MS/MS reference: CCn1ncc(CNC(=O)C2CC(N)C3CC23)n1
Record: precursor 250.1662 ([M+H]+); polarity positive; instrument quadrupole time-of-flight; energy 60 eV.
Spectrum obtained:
mzs = np.array([77.040, 82.041, 110.072, 79.055])
intensities = np.array([999, 934, 638, 465])
Collision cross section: 165.8
